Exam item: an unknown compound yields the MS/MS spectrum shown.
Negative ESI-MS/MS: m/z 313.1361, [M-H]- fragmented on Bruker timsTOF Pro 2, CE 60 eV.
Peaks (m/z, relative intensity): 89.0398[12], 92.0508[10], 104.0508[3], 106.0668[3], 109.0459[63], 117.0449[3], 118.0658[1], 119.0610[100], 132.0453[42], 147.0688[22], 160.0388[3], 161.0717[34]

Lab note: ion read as [M-H]-, so M = 313.1361 + 1.0073 = 314.1434 Da.
Formula: C18H19FN2O2, +1.0 ppm, RDBE 10 (one of 39 candidates at 10 ppm).
Which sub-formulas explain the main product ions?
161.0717 C9H9N2O-, loss of C9H9FO
147.0688 C9H9NO-, loss of C9H9FNO
132.0453 C8H6NO-, loss of C10H12FNO
119.0610 C7H7N2-, loss of C11H11FO2
117.0449 C7H5N2-, loss of C11H13FO2
109.0459 C7H6F-, loss of C11H12N2O2
104.0508 C7H6N-, loss of C11H12FNO2
92.0508 C6H6N-, loss of C12H12FNO2
89.0398 C7H5-, loss of C11H13FN2O2
Pieces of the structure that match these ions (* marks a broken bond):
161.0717 *CNC(=O)Cc1ccc(N*)cc1
147.0688 *Cc1ccc(NC(C)=O)cc1
132.0453 *c1ccc(NC(C)=O)cc1
109.0459 *Cc1cccc(F)c1
So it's c1ccc(F)cc1CCNC(=O)Cc1ccc(NC(C)=O)cc1, which fits C18H19FN2O2.
